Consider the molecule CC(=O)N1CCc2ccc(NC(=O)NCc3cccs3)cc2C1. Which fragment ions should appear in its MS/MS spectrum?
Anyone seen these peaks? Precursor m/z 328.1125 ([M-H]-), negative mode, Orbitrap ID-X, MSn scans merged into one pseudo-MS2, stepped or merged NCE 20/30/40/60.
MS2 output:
189.1031  100%
118.0663  25%
147.0927  6%
